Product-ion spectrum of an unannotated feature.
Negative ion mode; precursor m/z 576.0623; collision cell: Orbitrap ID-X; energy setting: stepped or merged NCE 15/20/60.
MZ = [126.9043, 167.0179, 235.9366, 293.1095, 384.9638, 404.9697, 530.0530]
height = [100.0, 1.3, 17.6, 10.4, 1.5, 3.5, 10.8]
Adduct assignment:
[M+HCOO]-
What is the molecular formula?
C21H21F3IN3O2
Molecular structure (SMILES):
O=C(c1ccc(F)c(F)c1Nc1ccc(I)cc1F)N1CC(O)(C2CCCCN2)C1
Best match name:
Cobimetinib
